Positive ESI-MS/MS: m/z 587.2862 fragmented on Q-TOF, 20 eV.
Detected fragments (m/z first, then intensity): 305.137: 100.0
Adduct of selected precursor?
[2M+Na]+
Q: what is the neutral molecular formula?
C16H18N4O
Precursor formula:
C32H36N8NaO2+
Peak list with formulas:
305.137 C16H18N4NaO+
